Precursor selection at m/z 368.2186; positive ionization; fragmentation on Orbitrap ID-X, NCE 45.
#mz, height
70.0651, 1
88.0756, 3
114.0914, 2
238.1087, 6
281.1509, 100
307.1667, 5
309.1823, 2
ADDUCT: [M+H]+
FORMULA: C19H25N7O
FRAGMENTS: 307.1667 C17H19N6+; 281.1509 C15H17N6+; 238.1087 C13H12N5+; 88.0756 C4H10NO+
GROUPS: alcohol, tertiary amine, aniline nitrogen, benzene ring, piperazine, pyrazole, pyrimidine
SMILES: C(CO)N1CCN(c2nc(Nc3ccccc3C)c3cnn(C)c3n2)CC1
